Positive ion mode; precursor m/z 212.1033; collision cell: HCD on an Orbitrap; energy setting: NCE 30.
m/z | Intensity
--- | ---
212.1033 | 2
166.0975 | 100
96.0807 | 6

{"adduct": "[M+H]+", "candidate_formulas": "C9H13N3O3 (+1.6 ppm), C7H15F2N3S (+2.6 ppm), C6H14FN3O4 (-3.8 ppm)", "formula": "C9H13N3O3", "neutral_losses": "CH2O2 (formic acid (or H2O + CO)) to 166.0975", "smiles": "O=C(O)Cn1nc2n(c1=O)CCCCC2"}
